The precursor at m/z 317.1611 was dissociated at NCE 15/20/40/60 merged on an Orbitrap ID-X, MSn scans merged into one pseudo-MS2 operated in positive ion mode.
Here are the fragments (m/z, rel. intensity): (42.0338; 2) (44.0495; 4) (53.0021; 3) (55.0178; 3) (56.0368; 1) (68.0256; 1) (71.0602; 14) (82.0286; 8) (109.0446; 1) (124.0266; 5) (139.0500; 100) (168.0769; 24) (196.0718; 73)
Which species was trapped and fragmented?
[M+H]+
Which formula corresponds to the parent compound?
C16H20N4O3
Note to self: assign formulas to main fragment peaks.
196.0718 C8H10N3O3+; 168.0769 C7H10N3O2+; 139.0500 C6H7N2O2+
Structure, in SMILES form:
COc1nn(C)cc1C(=O)NCC(=O)Nc1cccc(C)c1C
